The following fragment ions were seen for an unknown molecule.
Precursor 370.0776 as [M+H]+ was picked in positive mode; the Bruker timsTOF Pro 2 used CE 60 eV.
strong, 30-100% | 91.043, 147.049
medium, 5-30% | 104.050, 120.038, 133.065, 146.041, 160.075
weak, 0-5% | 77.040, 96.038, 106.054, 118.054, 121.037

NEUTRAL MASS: 369.0696
PRECURSOR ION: C17H13FN5O2S+
FRAGMENTS: 146.041 C9H5FN+
FORMULA: C17H12FN5O2S
RDBE: 14
SMILES: O=S(=O)(Nc1ncn(-c2ccccc2)n1)c1cnc2ccc(F)cc2c1
